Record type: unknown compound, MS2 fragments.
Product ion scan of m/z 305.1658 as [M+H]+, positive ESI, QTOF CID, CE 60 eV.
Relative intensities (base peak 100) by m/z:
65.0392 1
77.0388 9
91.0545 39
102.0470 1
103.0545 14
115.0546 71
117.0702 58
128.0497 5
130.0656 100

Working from [M+H]+: M = 305.1658 - 1.0073 = 304.1585 Da.
Of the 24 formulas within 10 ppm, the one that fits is C20H20N2O (+3.2 ppm, RDBE 12).
Product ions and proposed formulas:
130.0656 C9H8N+, loss of C11H13NO; indolylmethyl (quinolinium)
128.0497 C9H6N+, loss of C11H15NO
117.0702 C9H9+, loss of C11H12N2O
115.0546 C9H7+, loss of C11H14N2O
103.0545 C8H7+, loss of C12H14N2O
91.0545 C7H7+, loss of C13H14N2O; benzyl/tropylium
77.0388 C6H5+, loss of C14H16N2O; phenyl
Bond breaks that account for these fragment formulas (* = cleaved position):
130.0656 *Cc1c[nH]c2ccccc12
128.0497 *Cc1c[nH]c2ccccc12
117.0702 *C1Cc2ccccc2C1
115.0546 *C1Cc2ccccc2C1
Identity: N-(2,3-dihydro-1H-inden-2-yl)-2-(1H-indol-3-yl)-N-methylacetamide, C20H20N2O, structure CN(C(=O)Cc1c[nH]c2ccccc12)C1Cc2ccccc2C1.
